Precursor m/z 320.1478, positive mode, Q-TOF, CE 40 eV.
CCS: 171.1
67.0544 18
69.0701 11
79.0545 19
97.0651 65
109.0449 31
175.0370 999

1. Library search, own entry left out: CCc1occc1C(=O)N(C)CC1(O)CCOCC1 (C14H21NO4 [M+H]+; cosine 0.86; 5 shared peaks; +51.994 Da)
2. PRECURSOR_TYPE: [M+H]+
3. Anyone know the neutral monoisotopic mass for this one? 319.1395
4. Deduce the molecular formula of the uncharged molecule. C15H20F3NO3
5. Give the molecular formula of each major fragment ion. 175.0370 C8H6F3O+, 97.0651 C6H9O+
6. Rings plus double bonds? 5
7. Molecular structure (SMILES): CN(Cc1ccc(OC(F)(F)F)cc1)C1(CO)CCOCC1
